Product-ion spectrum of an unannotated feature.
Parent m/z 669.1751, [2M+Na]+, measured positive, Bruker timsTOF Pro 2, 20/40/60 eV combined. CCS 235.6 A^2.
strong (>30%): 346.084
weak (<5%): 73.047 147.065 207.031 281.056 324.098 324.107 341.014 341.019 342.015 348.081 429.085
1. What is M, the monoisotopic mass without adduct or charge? 323.0940
2. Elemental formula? C14H17N3O4S
3. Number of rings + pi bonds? 8
4. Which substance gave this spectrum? 2-ethyl-5-[methyl(1-methyl-1H-pyrazol-4-yl)sulfamoyl]benzoic acid
5. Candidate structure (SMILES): CCc1ccc(S(=O)(=O)N(C)c2cnn(C)c2)cc1C(=O)O
